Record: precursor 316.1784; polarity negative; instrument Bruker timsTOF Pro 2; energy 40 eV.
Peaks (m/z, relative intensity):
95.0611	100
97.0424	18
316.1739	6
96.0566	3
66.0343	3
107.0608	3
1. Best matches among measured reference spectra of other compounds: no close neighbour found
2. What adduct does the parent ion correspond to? [M-H]-
3. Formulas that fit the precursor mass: C16H23N5O2 (+1.6 ppm), C13H27ClF3N3 (+3.5 ppm), C11H21F2N9 (-9.8 ppm); 15 CHNOPSFCl formulas within 10 ppm
4. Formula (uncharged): C16H23N5O2
5. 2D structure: Cc1cc(NC(=O)CN2CCCC2Cn2nc(C)cc2C)on1
6. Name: 2-{2-[(3,5-dimethyl-1H-pyrazol-1-yl)methyl]pyrrolidin-1-yl}-N-(3-methyl-1,2-oxazol-5-yl)acetamide
